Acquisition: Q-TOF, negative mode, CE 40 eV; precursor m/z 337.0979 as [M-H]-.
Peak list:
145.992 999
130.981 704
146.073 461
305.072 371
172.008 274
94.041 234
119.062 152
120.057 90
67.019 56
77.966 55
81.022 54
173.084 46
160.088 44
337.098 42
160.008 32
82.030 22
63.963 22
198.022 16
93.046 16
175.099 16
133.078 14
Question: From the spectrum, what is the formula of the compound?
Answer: C14H18N4O4S
Question: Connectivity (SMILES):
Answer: COC1CC(CNS(=O)(=O)c2ccco2)N(c2ccncn2)C1
